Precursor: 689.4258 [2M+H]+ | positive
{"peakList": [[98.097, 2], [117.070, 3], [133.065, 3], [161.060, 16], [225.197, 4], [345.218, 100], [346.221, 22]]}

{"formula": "C20H28N2O3", "smiles": "CC1CN(C2CCN(C(=O)c3ccccc3OC3CC3)CC2)CCO1", "instrument": "Bruker timsTOF Pro 2", "collision_energy": "stepped 20/40/60 eV", "ccs": "264.8"}
